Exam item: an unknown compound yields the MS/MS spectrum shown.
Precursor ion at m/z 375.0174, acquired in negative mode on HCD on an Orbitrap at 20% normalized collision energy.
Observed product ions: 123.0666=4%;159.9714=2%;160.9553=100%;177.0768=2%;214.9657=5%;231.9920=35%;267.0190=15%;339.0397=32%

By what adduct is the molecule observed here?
[M+Cl]-
Main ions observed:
339.0397 C14H13Cl2N4O2-; 123.0666 C5H7N4-
What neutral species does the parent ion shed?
ClH (hydrogen chloride) to 339.0397
Which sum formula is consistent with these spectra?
C14H14Cl2N4O2
Compute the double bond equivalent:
9
Functional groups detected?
amide, benzene ring, pyrazole, aryl chloride
Substance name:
2-(2,5-dichlorophenoxy)-N'-[(E)-(1-methyl-1H-pyrazol-5-yl)methylidene]propanehydrazide
Structural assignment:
CC(Oc1cc(Cl)ccc1Cl)C(=O)NN=Cc1ccnn1C
